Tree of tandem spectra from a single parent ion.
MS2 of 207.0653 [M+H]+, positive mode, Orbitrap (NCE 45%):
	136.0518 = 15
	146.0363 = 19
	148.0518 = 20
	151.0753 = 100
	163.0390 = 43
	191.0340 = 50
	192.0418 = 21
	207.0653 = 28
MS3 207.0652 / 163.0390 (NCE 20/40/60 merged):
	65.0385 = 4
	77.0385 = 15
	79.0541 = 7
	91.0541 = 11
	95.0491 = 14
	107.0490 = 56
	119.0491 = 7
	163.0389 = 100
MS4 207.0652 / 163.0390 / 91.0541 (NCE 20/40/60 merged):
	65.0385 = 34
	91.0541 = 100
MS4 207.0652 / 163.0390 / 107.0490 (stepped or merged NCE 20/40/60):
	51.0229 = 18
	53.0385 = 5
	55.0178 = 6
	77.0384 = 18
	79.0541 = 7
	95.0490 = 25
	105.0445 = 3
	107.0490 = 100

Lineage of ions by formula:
C11H11O4+, minus C2H4O gives C9H7O3+, minus C2O2 gives C7H7O+
Q: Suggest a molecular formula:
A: C11H10O4
Q: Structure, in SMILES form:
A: COc1cc2ccc(=O)oc2cc1OC
Q: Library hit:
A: Scoparone
